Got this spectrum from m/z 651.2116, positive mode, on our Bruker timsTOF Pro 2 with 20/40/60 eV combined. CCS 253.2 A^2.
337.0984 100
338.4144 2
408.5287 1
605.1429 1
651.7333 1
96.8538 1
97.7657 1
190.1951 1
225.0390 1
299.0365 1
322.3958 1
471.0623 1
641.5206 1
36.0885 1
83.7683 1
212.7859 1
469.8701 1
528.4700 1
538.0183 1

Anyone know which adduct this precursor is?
[2M+Na]+
Give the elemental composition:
C14H19FN2O3S
